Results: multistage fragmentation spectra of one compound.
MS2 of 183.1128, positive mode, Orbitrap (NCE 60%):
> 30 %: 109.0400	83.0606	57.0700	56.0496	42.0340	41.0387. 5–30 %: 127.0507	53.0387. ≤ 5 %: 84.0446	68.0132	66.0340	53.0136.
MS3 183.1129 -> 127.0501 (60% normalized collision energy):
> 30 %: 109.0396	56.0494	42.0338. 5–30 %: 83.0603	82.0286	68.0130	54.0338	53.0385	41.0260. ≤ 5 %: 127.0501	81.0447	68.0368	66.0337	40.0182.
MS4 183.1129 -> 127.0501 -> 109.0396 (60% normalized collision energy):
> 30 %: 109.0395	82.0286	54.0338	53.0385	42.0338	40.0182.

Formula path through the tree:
C9H15N2O2+ -(C4H8)-> C5H7N2O2+ -(H2O)-> C5H5N2O+
Precursor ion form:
[M+H]+
From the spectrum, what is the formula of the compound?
C9H14N2O2
Which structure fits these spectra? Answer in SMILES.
Cc1c(C(=O)O)cnn1CC(C)C
